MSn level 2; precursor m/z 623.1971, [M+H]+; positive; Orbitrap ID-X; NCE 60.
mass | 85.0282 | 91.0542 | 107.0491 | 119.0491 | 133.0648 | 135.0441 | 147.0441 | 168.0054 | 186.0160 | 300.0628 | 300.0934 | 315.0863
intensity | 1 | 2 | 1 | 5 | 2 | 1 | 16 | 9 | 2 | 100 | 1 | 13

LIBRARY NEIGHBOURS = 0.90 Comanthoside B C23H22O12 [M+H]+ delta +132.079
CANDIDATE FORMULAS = C29H34O15 (+0.1 ppm), C24H31N8O10P (-0.4 ppm), C33H32ClF5O4 (-1.8 ppm), C21H41Cl2N6O7PS (+4.2 ppm), C31H32ClFN6O3S (-5.0 ppm); 482 CHNOPSFCl formulas within 5 ppm
FORMULA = C29H34O15
FRAGMENTS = 315.0863 C17H15O6+; 300.0628 C16H12O6+; 147.0441 C9H7O2+
CLASS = Flavonoid glycosides
SMILES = COc1ccc(-c2cc(=O)c3c(O)c(OC)c(OC4OC(CO)C(O)C(O)C4OC4OC(C)C(O)C(O)C4O)cc3o2)cc1
